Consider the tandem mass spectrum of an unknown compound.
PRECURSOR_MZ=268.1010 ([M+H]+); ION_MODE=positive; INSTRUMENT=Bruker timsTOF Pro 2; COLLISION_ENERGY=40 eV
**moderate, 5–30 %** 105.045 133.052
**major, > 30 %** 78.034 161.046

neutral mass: 267.0932
fragments: 161.046 C7H5N4O+
formula: C11H11F2N5O
rdbe: 8
smiles: Cn1nnc2c(C(=O)N3CCC(F)(F)C3)ccnc21
